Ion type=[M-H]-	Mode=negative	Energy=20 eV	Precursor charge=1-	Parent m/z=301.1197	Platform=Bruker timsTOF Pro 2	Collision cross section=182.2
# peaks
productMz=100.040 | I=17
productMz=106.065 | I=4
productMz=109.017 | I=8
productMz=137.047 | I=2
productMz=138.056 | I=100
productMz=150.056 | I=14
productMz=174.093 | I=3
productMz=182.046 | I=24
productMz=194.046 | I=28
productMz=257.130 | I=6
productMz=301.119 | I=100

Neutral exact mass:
302.1267
Interpreted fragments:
257.130 C15H17N2O2-; 194.046 C9H8NO4-; 182.046 C8H8NO4-; 150.056 C8H8NO2-; 138.056 C7H8NO2-; 109.017 C5H3NO2-; 106.065 C7H8N-; 100.040 C4H6NO2-
What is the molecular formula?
C16H18N2O4
Contained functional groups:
carboxylic acid, amide, lactam, benzene ring
Which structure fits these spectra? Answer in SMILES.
Cc1ccc(N2CC(C(=O)NC3(C(=O)O)CC3)CC2=O)cc1
